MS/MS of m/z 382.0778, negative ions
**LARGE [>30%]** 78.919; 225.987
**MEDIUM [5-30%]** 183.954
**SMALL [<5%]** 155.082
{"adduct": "[M-H]-", "neutral_mass": "383.0845", "formula": "C16H22BrN3O3", "fragments": "225.987 C9H9BrNO-, 78.919 Br-", "smiles": "CNC(=O)C(NC(=O)N1CCOc2cc(Br)ccc2C1)C(C)C", "instrument": "Bruker timsTOF Pro 2", "collision_energy": "40 eV", "ccs": "179.7"}
